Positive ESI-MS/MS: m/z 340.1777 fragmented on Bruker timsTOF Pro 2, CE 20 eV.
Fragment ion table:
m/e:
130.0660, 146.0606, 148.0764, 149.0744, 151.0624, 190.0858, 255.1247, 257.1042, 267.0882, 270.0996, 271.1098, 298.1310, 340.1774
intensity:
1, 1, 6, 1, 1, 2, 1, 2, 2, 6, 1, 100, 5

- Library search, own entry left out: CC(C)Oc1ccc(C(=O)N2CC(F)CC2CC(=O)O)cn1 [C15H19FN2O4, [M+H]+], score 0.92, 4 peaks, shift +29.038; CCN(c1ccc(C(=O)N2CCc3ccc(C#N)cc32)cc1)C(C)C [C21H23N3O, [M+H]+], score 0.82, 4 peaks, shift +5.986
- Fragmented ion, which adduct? [M+H]+
- Formula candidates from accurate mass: C18H21N5O2 (+2.6 ppm), C13H19F2N9 (-8.0 ppm), C12H26ClN5O4 (+9.1 ppm), C11H26N5O5P (+9.6 ppm); 33 CHNOPSFCl formulas within 10 ppm
- Neutral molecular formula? C18H21N5O2
- Can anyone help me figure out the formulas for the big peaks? 298.1310 C15H16N5O2+; 270.0996 C13H12N5O2+; 148.0764 C9H10NO+
- Suggested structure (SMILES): Cc1noc2ncnc(N(Cc3ccnc(OC(C)C)c3)C3CC3)c12
